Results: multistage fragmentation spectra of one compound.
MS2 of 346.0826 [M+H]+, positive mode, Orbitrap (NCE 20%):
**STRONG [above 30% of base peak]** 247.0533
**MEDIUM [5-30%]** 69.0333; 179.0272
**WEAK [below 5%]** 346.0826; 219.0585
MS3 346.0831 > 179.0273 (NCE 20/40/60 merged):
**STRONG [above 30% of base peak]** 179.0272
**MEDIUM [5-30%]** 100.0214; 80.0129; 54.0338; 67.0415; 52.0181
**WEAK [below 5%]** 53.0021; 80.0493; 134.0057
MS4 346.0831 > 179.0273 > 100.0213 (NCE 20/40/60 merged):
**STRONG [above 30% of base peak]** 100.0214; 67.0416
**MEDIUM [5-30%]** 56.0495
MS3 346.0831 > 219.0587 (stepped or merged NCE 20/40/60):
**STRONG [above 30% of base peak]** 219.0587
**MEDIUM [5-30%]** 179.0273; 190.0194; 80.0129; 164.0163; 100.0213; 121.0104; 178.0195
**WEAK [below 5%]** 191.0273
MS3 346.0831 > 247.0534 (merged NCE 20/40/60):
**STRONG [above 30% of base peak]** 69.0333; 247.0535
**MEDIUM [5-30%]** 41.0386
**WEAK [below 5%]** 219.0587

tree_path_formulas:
C14H15F3N3O2S+ -(C6H8F3NO)-> C8H7N2OS+
C14H15F3N3O2S+ -(C3H4F3NO)-> C11H11N2OS+
C14H15F3N3O2S+ -(C2H4F3N)-> C12H11N2O2S+
1. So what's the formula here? C14H14F3N3O2S
2. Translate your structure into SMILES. CC(Cn1nc(-c2cccs2)ccc1=O)C(=O)NCC(F)(F)F
